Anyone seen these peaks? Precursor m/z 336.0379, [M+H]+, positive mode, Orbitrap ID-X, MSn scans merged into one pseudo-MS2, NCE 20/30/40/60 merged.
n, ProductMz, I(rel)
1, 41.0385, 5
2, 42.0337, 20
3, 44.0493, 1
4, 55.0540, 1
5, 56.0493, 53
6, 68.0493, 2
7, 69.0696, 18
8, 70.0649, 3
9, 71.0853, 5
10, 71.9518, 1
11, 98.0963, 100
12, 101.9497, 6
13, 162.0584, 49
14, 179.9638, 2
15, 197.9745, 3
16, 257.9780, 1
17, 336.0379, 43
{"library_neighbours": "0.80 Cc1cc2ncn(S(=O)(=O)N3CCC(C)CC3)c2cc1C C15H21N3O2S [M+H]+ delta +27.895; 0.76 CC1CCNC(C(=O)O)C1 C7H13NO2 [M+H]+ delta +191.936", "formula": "C11H18BrN3O2S", "smiles": "Cc1nn(S(=O)(=O)N2CCC(C)CC2)c(C)c1Br"}
